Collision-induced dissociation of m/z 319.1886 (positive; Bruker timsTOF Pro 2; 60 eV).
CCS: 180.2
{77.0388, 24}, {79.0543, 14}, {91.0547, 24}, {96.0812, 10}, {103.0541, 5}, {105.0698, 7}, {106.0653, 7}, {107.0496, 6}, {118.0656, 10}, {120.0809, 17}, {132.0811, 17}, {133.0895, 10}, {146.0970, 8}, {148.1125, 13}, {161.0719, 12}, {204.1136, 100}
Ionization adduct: [M+H]+
Monoisotopic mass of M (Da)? 318.1804
Which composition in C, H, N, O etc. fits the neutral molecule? C15H22N6O2
Identify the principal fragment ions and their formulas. 204.1136 C11H14N3O+, 120.0809 C8H10N+, 91.0547 C7H7+
Report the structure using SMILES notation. CCc1nnc(C(C)N2CCCC(c3cc(C(N)=O)[nH]n3)C2)o1
